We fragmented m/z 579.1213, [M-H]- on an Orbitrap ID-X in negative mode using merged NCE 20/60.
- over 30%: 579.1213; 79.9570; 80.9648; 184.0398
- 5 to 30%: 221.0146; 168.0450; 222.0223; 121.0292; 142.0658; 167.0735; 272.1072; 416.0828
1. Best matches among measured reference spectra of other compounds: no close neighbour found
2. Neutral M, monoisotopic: 580.1304
3. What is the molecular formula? C32H24N2O7S
4. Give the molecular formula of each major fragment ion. 272.1072 C19H14NO-; 222.0223 C10H8NO3S-; 221.0146 C10H7NO3S-; 168.0450 C11H6NO-; 142.0658 C10H8N-; 121.0292 C7H5O2-; 80.9648 HO3S-; 79.9570 O3S-
5. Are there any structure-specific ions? 79.9570 = SO3 radical anion
6. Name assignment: DRI-C21045
7. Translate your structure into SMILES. COC(=O)c1ccc(C(=O)Nc2ccc(-c3ccc(C(=O)Nc4cccc5cccc(S(=O)(=O)O)c45)cc3)cc2)cc1
